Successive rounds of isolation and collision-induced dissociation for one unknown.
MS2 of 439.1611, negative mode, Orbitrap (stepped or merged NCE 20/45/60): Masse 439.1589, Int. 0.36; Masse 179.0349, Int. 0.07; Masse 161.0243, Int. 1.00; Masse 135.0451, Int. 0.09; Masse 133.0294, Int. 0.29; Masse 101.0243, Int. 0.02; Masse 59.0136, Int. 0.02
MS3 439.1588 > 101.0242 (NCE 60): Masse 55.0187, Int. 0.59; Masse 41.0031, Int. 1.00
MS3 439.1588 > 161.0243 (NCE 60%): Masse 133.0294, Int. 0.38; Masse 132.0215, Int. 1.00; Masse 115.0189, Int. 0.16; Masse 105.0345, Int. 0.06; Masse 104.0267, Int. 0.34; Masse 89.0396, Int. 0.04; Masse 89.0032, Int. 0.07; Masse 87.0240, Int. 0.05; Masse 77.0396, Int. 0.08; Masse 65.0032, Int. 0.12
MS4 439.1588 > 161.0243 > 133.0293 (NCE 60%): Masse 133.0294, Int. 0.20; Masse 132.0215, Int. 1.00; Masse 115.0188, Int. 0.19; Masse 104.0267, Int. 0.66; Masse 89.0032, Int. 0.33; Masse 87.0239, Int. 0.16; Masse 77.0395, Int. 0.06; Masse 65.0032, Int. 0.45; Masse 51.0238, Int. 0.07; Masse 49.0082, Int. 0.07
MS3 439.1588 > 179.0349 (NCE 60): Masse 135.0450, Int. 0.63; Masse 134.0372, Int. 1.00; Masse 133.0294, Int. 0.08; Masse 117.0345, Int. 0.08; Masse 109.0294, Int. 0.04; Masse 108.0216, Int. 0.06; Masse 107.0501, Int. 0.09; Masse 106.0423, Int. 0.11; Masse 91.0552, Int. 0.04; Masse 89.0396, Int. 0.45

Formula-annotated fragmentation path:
C21H27O10- -(C17H22O7)-> C4H5O3-
C21H27O10- -(C12H22O7)-> C9H5O3- -(CO)-> C8H5O2-
C21H27O10- -(C12H20O6)-> C9H7O4-
Question: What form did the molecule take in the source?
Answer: [M-H]-
Question: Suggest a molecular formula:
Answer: C21H28O10
Question: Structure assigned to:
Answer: Grandidentoside
Question: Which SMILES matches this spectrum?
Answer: O=C(C=Cc1ccc(O)c(O)c1)OC1C(OC2CCCCC2O)OC(CO)C(O)C1O
Question: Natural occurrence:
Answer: Populus grandidentata
